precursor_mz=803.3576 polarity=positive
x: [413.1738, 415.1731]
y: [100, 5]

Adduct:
[2M+Na]+
Formula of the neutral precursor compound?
C18H26N6O2S
PRECURSOR_FORMULA:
C36H52N12NaO4S2+
Which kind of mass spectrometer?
Bruker timsTOF Pro 2
CE:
40 eV
CCS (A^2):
286.6
